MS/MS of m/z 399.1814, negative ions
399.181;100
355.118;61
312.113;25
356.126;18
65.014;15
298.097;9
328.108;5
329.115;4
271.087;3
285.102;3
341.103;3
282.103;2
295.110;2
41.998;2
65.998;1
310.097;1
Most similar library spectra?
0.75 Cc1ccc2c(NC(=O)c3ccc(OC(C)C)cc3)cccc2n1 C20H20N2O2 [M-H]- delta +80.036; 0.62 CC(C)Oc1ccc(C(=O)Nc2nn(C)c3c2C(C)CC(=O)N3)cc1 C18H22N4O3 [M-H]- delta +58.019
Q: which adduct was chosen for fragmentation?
[M-H]-
Assigned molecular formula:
C24H24N4O2
Assign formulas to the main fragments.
356.126 C21H16N4O2-; 355.118 C21H15N4O2-; 312.113 C20H14N3O-
Moieties:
alcohol; nitrile; benzene ring; pyrazole
Exam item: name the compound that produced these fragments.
SHIN1
Which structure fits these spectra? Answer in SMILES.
Cc1[nH]nc2c1C(c1cc(CO)cc(-c3ccccc3)c1)(C(C)C)C(C#N)=C(N)O2
MS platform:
Orbitrap ID-X
CE:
merged NCE 20/30/60
